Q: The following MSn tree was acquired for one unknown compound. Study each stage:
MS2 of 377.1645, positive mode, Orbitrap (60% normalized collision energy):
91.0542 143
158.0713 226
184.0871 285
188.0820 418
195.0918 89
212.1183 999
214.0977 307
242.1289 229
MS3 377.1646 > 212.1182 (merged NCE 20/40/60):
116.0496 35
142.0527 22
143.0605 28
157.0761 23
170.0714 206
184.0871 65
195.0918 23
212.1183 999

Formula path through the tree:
C18H25N4O3S+ -(C5H11NO3S)-> C13H14N3+
- Adduct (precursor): [M+H]+
- Proposed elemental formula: C18H24N4O3S
- Annotated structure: CN(C1CCCN(c2nc3c(cc2C#N)COCC3)C1)S(=O)(=O)C1CC1
